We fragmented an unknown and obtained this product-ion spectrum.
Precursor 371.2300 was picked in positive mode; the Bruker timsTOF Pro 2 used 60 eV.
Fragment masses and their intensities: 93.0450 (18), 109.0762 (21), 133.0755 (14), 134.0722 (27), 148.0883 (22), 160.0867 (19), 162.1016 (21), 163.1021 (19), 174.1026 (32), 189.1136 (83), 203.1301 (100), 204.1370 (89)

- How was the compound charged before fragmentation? [M+H]+
- Assigned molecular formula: C18H26N8O
- Translate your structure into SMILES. Cc1nc(C(=O)N2CCn3cnnc3C2)nc(N2CCC(N(C)C)C2)c1C
